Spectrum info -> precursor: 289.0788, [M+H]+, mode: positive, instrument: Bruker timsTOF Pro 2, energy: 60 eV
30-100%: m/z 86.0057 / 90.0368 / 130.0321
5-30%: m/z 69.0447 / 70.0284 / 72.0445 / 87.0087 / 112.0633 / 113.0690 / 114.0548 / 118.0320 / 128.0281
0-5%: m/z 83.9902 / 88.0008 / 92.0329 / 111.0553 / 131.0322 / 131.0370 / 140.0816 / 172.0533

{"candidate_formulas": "C10H16N4O2S2 (+0.2 ppm), C9H16Cl2F2N4 (-1.7 ppm), C12H11F3N2O3 (-2.3 ppm), C9H12F4N2O4 (-6.2 ppm), C9H13ClN6O3 (-7.8 ppm); 50 CHNOPSFCl formulas within 10 ppm", "formula": "C10H16N4O2S2", "fragments": "128.0281 C4H6N3S+, 118.0320 C4H8NOS+, 90.0368 C3H8NS+, 86.0057 C3H4NS+, 72.0445 C3H6NO+, 70.0284 C3H4NO+", "groups": "amide; thioether; morpholine", "name": "N,N-dimethyl-2-{[5-(morpholin-4-yl)-1,3,4-thiadiazol-2-yl]sulfanyl}acetamide", "smiles": "CN(C)C(=O)CSc1nnc(N2CCOCC2)s1"}
